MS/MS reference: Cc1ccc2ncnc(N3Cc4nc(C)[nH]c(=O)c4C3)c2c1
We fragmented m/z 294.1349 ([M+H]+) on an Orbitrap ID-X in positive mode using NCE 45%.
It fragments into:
m/z (Th) | RelativeIntensity (%)
107.0604 | 19
145.0760 | 21
160.0869 | 23
193.0761 | 13
208.0871 | 35
225.1136 | 22
236.0820 | 18
249.1136 | 27
266.1403 | 15
267.1241 | 17
277.1086 | 100
294.1353 | 24
